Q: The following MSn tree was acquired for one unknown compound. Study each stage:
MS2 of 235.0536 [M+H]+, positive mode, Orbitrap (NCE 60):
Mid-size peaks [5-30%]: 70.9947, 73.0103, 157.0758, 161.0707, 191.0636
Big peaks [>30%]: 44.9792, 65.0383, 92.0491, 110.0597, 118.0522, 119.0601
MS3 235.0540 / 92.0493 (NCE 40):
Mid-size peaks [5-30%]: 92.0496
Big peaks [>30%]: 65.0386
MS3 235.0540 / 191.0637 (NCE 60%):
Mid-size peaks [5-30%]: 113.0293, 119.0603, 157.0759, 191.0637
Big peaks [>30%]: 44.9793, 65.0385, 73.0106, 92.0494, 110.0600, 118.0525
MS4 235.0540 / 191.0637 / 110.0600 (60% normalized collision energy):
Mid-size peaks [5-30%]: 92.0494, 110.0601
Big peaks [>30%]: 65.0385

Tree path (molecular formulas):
C11H11N2O2S+, minus C5H5NO2S gives C6H6N+
C11H11N2O2S+, minus CO2 gives C10H11N2S+
State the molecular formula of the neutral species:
C11H10N2O2S
Identify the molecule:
4-methyl-2-(pyridin-2-ylmethyl)-1,3-thiazole-5-carboxylic acid
What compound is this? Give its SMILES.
Cc1nc(Cc2ccccn2)sc1C(=O)O
